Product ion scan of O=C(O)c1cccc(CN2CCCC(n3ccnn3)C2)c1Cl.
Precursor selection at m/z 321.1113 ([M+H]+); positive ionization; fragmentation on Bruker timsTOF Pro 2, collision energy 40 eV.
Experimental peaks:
#m/z  relative abundance  Ion
84.0817  0.03  C5H10N+
105.0338  0.05  C7H5O+
133.0290  0.20  C8H5O2+
169.0055  1.00  C8H6ClO2+
198.0310  0.06  C9H9ClNO2+
200.1077  0.07  C13H14NO+
218.1183  0.06  C13H16NO2+
252.0784  0.05  C13H15ClNO2+
CCS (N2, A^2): 173.2
